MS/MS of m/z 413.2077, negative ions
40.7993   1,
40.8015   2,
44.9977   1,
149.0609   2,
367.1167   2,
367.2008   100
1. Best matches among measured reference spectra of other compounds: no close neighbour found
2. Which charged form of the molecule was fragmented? [M+HCOO]-
3. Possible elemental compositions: C12H26F2N8O3 (-0.3 ppm), C14H32N4O5S (+0.4 ppm), C22H28N2O3 (-1.3 ppm), C22H31ClF2 (+3.4 ppm); 21 CHNOPSFCl formulas within 5 ppm
4. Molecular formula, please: C22H28N2O3
5. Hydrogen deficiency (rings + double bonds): 10
6. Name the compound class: Benzoic acids and derivatives
7. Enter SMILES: COc1cccc(C(=O)NN(C(=O)c2cc(C)cc(C)c2)C(C)(C)C)c1C
8. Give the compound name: Methoxyfenozide
9. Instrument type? Orbitrap ID-X
10. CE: 15% (normalized)
